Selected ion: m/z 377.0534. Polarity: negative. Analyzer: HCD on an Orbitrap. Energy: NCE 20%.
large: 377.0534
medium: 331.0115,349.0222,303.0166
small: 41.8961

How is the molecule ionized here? [M-H]-
Formula: C16H15FN4O2S2
Hydrogen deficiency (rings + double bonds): 11
Tentative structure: CCOC(=O)c1sc2nc(SC)nc(Nc3ccc(F)cc3)c2c1N
